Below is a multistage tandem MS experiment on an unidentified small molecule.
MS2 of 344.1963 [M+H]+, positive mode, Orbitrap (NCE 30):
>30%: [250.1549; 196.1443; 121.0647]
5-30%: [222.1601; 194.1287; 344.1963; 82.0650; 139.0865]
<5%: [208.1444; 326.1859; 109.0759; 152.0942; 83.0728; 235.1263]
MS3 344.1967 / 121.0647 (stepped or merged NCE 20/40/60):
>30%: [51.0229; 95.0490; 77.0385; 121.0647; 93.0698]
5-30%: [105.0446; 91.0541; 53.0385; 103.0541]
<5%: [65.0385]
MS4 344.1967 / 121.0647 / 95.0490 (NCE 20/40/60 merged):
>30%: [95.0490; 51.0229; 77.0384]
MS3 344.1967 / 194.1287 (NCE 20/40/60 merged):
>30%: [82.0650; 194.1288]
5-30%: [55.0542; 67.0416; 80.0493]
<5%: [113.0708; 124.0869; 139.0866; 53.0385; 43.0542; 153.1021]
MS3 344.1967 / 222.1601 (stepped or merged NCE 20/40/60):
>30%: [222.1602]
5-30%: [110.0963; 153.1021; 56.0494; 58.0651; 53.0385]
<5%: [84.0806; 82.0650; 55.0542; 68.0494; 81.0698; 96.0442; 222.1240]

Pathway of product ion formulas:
C19H26N3O3+, minus C11H17N3O2 gives C8H9O+, minus C2H2 gives C6H7O+
C19H26N3O3+, minus C9H10O2 gives C10H16N3O+
C19H26N3O3+, minus C7H6O2 gives C12H20N3O+
1. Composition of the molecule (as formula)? C19H25N3O3
2. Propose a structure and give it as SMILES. CC(Oc1ccccc1)C(=O)N1CCC(c2nnc(C(C)C)o2)CC1
